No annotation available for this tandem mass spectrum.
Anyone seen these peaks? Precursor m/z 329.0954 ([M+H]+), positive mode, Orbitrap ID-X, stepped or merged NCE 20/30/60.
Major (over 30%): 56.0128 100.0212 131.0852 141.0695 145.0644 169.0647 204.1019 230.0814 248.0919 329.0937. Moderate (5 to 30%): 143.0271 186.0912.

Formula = C17H16N2O3S
Smiles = O=C1OC2(CCN(C(=O)Nc3cccs3)CC2)c2ccccc21
